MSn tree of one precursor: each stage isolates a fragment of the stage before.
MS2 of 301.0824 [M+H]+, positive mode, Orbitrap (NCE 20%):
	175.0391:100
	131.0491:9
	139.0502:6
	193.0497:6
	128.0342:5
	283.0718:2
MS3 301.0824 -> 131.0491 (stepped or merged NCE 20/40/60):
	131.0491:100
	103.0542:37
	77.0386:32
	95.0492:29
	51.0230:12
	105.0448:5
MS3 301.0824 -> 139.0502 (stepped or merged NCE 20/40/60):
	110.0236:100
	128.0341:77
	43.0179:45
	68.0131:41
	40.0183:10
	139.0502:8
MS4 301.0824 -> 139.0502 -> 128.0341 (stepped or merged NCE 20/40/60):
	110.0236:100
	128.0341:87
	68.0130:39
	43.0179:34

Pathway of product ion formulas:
C15H13N2O5+ -(C6H6N2O4)-> C9H7O+
C15H13N2O5+ -(C9H6O3)-> C6H7N2O2+
- Molecular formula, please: C15H12N2O5
- Give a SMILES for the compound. Cc1ocnc1C(=O)NCc1c(C(=O)O)oc2ccccc12
